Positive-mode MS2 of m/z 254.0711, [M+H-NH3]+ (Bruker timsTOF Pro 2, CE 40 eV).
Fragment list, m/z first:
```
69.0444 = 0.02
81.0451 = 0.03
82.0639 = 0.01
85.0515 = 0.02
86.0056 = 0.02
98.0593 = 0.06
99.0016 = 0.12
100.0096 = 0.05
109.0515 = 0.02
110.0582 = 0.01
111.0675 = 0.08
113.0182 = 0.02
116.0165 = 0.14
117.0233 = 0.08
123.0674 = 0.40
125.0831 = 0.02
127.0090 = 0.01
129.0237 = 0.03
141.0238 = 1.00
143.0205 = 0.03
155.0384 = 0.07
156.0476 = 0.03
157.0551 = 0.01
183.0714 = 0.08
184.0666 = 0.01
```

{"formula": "C9H14N6O2S", "smiles": "C=CCn1c(N)nnc1SC(C)C(=O)NC(N)=O"}
